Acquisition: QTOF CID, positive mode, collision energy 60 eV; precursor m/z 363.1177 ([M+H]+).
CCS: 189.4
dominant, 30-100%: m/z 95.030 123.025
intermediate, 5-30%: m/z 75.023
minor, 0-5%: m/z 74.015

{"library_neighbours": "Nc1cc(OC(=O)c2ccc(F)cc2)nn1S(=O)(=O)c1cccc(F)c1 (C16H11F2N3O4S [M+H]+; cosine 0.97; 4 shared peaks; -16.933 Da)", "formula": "C18H19FN2O3S", "groups": "amide, benzene ring, thiophene, aryl fluoride", "smiles": "C(=O)(NCC1CCOC1)c1sc(NC(=O)c2cccc(F)c2)cc1C", "name": "5-(3-fluorobenzamido)-3-methyl-N-[(oxolan-3-yl)methyl]thiophene-2-carboxamide"}
